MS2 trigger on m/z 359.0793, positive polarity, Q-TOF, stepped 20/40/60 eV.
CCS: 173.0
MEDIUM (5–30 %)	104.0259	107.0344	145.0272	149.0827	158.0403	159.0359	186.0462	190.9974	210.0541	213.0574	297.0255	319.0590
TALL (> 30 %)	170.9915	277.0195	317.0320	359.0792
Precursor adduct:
[M+H]+
Chemical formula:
C14H13F3N4O2S
Give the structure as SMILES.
C(F)(F)(F)c1ccccc1S(=O)(=O)Nc1nn(C(C)C)cc1C#N
